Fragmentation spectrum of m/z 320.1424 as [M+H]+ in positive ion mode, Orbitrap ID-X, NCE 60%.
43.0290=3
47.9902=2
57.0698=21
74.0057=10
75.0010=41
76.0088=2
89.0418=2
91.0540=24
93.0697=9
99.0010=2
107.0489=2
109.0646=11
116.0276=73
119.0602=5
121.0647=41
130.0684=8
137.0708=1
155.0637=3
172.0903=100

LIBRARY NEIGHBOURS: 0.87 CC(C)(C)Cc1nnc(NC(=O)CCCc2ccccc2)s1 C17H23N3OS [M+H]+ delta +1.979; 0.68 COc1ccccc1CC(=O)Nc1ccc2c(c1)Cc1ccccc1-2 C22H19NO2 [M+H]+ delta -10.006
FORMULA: C16H21N3O2S
DIAGNOSTIC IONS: 91.0540 = benzyl/tropylium, 57.0698 = butyl cation
SMILES: COc1ccccc1CC(=O)Nc1nnc(CC(C)(C)C)s1
